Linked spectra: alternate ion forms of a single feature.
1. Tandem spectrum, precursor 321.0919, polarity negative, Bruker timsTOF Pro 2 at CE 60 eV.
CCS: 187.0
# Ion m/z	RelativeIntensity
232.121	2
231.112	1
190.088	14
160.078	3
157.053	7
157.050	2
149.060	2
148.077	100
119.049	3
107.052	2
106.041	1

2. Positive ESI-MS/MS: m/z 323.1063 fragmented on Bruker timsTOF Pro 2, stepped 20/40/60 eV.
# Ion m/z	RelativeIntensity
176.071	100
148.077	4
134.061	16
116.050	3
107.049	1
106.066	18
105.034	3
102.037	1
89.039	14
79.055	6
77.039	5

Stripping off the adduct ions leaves 322.0992 from 321.0919 as [M-H]-; 322.0990 from 323.1063 as [M+H]+.
Formula: C15H18N2O4S
Fragments: from the [M-H]- precursor, 190.088 C11H12NO2-; 160.078 C10H10NO-; 148.077 C9H10NO-; 119.049 C8H7O-
Smiles: CC(=O)NCc1ccc(C(=O)NC2(C(=O)O)CCSC2)cc1
